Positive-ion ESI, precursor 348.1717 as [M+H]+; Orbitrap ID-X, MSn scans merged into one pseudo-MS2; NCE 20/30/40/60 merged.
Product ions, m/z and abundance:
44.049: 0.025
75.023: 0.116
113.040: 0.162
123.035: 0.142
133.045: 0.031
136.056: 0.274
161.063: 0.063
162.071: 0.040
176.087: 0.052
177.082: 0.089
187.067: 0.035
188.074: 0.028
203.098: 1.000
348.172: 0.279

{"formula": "C18H22FN3O3", "smiles": "Cc1c(C(C)NC(=O)C2(O)CCOCC2)cnn1-c1ccc(F)cc1"}
